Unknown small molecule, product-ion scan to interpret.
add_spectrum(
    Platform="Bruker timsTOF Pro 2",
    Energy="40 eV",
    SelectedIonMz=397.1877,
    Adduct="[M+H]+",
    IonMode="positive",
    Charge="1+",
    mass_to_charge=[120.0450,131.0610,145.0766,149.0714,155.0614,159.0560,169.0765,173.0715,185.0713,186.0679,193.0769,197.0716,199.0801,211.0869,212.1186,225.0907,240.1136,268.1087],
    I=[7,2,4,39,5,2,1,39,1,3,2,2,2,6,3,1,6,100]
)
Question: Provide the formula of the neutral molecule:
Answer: C21H24N4O4
Question: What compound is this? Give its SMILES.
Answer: Cn1nc(C(=O)Nc2cccc(C(=O)N3CCCCC3C(=O)O)c2)cc1C1CC1
